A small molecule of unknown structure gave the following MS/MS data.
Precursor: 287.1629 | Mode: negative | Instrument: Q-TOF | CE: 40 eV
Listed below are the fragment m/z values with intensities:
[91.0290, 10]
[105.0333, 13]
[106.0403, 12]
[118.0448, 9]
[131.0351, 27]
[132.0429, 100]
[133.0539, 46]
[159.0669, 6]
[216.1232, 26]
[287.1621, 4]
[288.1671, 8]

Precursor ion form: [M-H]-. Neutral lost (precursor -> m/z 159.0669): C6H12N2O. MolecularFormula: C14H20N6O. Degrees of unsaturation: 8. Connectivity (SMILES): c12ncnc(NC3CCN(CC(=O)NC)CC3)c1cc[nH]2.
